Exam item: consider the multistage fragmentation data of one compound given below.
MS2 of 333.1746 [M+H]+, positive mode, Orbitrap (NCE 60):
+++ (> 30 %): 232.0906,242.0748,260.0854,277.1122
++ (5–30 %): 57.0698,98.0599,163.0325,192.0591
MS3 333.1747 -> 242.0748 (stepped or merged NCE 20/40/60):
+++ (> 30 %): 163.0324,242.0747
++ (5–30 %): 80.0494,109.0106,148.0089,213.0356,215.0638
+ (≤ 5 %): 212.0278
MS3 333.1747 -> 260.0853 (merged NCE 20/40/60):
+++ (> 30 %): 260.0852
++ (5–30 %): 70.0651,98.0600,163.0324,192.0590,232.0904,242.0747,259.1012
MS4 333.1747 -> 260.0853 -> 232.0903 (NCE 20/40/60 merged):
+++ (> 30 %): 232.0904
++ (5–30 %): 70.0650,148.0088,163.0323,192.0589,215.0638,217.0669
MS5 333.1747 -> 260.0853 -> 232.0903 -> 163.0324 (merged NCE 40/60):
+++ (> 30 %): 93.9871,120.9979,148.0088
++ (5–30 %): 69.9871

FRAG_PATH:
C17H25N4OS+ -(C4H13NO)-> C13H12N3S+
C17H25N4OS+ -(C4H11N)-> C13H14N3OS+ -(CO)-> C12H14N3S+ -(C4H7N)-> C8H7N2S+
What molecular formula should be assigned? C17H24N4OS. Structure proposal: CCc1cc2c(N3CCC(C(=O)NC(C)(C)C)C3)ncnc2s1. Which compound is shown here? N-tert-butyl-1-{6-ethylthieno[2,3-d]pyrimidin-4-yl}pyrrolidine-3-carboxamide.
